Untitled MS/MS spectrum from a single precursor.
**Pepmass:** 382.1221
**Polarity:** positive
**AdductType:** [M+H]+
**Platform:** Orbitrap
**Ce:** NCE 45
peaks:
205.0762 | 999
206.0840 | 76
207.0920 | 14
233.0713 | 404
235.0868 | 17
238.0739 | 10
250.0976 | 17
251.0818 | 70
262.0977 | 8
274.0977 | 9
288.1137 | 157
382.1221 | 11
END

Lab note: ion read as [M+H]+, so M = 382.1221 - 1.0073 = 381.1148 Da.
65 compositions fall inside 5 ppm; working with C20H19N3O3S (+0.3 ppm; RDBE 13).
My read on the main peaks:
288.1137 C18H14N3O+, loss of C2H6O2S
233.0713 C15H9N2O+, loss of C5H11NO2S
205.0762 C14H9N2+, loss of C6H11NO3S
These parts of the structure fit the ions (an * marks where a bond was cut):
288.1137 *CCC(*)NC(=O)c1cc(-c2ccccn2)nc2ccccc12
233.0713 *C(=O)c1cc(-c2ccccn2)nc2ccccc12
205.0762 *c1cc(-c2ccccn2)nc2ccccc12
In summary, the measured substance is CSCCC(NC(=O)c1cc(-c2ccccn2)nc2ccccc12)C(=O)O, of composition C20H19N3O3S.
Into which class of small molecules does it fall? Amino acids, peptides, and analogues
